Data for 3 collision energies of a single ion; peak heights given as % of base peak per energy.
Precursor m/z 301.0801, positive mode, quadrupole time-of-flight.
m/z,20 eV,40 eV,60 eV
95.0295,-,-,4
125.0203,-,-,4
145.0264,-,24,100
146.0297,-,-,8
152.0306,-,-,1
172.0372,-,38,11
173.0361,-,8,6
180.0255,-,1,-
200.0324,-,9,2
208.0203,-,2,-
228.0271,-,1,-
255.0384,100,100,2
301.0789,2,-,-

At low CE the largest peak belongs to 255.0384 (C11H6F3N2O2+); by high CE, 145.0264 (C7H4F3+) is largest.
Adduct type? [M+H]+
What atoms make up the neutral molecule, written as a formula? C13H11F3N2O3
Candidate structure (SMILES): CCOC(=O)c1nn(-c2cccc(C(F)(F)F)c2)cc1O
Name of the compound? ethyl 4-hydroxy-1-[3-(trifluoromethyl)phenyl]-1H-pyrazole-3-carboxylate
